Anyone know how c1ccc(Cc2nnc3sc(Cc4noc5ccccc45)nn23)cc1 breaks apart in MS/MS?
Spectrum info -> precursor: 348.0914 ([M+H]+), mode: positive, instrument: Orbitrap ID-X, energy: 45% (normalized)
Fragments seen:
S, > 30 %: 190.043,203.051,230.062 | M, 5–30 %: 91.054 [C7H7+],132.044 [C8H6NO+],132.068,191.051,348.091 [C18H14N5OS+]
